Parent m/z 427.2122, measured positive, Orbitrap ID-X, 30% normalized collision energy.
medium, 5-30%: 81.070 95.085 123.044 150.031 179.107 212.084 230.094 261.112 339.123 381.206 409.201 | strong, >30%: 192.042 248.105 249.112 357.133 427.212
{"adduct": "[M+H]+", "formula": "C25H30O6", "smiles": "CCCCCc1cc2cc(O)cc(Oc3c(O)cc(O)cc3CCCCC)c2c(=O)o1"}
